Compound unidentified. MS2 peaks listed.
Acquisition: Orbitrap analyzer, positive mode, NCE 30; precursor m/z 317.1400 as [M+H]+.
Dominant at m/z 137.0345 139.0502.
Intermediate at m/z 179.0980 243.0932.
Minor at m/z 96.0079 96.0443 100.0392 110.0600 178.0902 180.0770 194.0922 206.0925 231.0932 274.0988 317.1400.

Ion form [M+H]+; neutral M computed as 317.1400 - 1.0073 = 316.1327.
25 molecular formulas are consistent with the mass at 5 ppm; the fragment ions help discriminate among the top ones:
C8H21FN6O4S -0.6 ppm, 24%
C9H25N4O4PS -2.2 ppm, 24%
C16H17FN4O2 -2.6 ppm, 100%
C11H20N6O3S +3.0 ppm, 99%
C17H21N2O2P -4.2 ppm, 98%
Result: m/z 274.0988 explained (C14H13FN3O2+, C16H17FN4O2); not explained (C11H20N6O3S).
The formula C16H17FN4O2 best accounts for the observed fragments, at -2.6 ppm and RDBE 10.
Assign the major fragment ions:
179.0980 C10H12FN2+, loss of C6H6N2O2
139.0502 C6H7N2O2+, loss of C10H11FN2
137.0345 C6H5N2O2+, loss of C10H13FN2
Proposed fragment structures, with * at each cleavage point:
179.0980 *N1CCN(c2ccccc2F)CC1
139.0502 *C(=O)c1cnc(OC)nc1
137.0345 *C(=O)c1cnc(OC)nc1
Best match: 5-[4-(2-FLUOROPHENYL)PIPERAZINE-1-CARBONYL]-2-METHOXYPYRIMIDINE (C16H17FN4O2), SMILES COc1ncc(C(=O)N2CCN(c3ccccc3F)CC2)cn1
Alternative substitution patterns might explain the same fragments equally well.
